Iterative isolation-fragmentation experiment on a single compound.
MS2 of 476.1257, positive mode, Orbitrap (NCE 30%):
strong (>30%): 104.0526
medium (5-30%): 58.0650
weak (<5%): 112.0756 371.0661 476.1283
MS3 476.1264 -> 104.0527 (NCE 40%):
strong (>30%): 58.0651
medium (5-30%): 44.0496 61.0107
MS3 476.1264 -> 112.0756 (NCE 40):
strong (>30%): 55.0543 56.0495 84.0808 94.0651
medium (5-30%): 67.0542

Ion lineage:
C20H31ClN3O2S3+ -(C16H21ClN2O2S2)-> C4H10NS+
C20H31ClN3O2S3+ -(C14H21ClN2OS3)-> C6H10NO+
ADDUCT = [M+H]+
FORMULA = C20H30ClN3O2S3
SMILES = CN(C)CCSSCCNC(=O)C1CCN(C(=O)CSc2ccc(Cl)cc2)CC1
NAME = 6H05
